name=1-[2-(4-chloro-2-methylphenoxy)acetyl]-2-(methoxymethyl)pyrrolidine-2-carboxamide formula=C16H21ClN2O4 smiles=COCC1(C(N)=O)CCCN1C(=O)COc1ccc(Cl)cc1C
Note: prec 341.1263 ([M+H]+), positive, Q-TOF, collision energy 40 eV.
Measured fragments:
# peak_mz,Intensity,assignment
97.0892,42,C6H11N+
112.0762,22,C6H10NO+
114.0920,57,C6H12NO+
124.0762,54,C7H10NO+
125.0154,56,C7H6Cl+
127.0315,17,C7H8Cl+
155.0263,100,C8H8ClO+
268.1111,8,C14H19ClNO2+
Collision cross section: 247.3
